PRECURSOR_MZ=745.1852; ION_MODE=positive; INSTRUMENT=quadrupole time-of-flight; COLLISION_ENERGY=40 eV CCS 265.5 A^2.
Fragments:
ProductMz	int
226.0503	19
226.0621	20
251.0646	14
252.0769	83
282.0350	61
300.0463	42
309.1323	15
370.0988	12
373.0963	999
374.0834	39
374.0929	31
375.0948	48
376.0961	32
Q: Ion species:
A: [2M+H]+
Q: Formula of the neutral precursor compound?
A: C17H16N4O4S
Q: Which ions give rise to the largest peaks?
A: 373.0963 C17H17N4O4S+; 252.0769 C14H10N3O2+
Q: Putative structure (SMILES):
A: O=S(=O)(NC1CC1)c1cccc(C(=O)Nc2ccc3[nH]c(=O)[nH]c3c2)c1
